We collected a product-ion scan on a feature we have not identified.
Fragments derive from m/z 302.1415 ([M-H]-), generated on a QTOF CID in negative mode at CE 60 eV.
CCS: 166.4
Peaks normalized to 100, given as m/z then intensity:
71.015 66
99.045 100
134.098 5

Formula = C14H22FNO5
Smiles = O=C(OCCCF)N1CCCC(O)(C2(C(=O)O)CCC2)C1
